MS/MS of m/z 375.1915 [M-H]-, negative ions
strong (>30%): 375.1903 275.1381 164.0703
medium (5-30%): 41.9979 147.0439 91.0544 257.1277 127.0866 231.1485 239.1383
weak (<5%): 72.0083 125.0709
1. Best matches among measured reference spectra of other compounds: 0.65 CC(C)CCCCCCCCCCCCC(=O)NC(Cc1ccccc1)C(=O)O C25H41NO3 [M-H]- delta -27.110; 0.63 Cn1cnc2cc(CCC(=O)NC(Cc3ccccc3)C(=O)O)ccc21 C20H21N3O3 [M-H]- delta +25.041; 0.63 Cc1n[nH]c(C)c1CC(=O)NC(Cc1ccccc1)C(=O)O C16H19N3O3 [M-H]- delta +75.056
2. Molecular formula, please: C20H28N2O5
3. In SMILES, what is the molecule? CC(C)(C)OC(=O)N1CCC(C(=O)NC(Cc2ccccc2)C(=O)O)CC1
4. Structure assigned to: N-((1-(tert-butoxycarbonyl)piperidin-4-yl)carbonyl)-L-phenylalanine
5. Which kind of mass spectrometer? Orbitrap ID-X
6. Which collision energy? NCE 20/30/60 merged
